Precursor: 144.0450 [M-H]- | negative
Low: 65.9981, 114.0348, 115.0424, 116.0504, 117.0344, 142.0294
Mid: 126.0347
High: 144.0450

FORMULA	C9H7NO
NEUTRAL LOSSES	H2O (water) to 126.0347, CO (carbon monoxide) to 116.0504
NP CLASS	Alkaloids / Tryptophan alkaloids
SMILES	O=Cc1c[nH]c2ccccc12
NAME	INDOLE-3-CARBOXALDEHYDE
REPORTED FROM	Isatis tinctoria, Taraxacum mongolicum, among others
INSTRUMENT	Orbitrap ID-X, MSn scans merged into one pseudo-MS2
COLLISION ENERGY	merged NCE 20/40/60
